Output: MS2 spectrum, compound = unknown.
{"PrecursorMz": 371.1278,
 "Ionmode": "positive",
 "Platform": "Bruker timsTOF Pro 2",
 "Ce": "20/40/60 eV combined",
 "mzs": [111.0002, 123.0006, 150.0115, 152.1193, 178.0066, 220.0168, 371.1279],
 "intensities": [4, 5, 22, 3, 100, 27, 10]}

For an [M+H]+ ion, the uncharged species has mass 371.1278 - 1.0073 = 370.1205 Da.
Of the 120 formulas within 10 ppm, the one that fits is C19H19ClN4O2 (+2.4 ppm, RDBE 12).
Here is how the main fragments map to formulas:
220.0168 C11H7ClNO2+, loss of C8H13N3
178.0066 C9H5ClNO+, loss of C10H15N3O
152.1193 C8H14N3+, loss of C11H6ClNO2
150.0115 C8H5ClN+, loss of C11H15N3O2
111.0002 C6H4Cl+, loss of C13H16N4O2
Fragments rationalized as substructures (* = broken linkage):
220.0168 *C(=O)c1c(-c2ccccc2Cl)noc1C
178.0066 *c1onc(-c2ccccc2Cl)c1*
152.1193 *Nc1cc(C2CCCC2)[nH]n1
111.0002 *c1ccccc1Cl
All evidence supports C19H19ClN4O2 with the connectivity Cc1onc(-c2ccccc2Cl)c1C(=O)Nc1cc(C2CCCC2)[nH]n1.
